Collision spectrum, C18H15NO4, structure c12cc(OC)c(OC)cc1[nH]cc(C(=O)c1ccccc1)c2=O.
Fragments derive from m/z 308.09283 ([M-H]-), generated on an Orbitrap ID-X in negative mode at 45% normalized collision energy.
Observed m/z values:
mz,intensity
250.04997,780
263.05765,60
264.06558,386
278.04483,936
292.06058,999
293.06845,666
308.09241,24
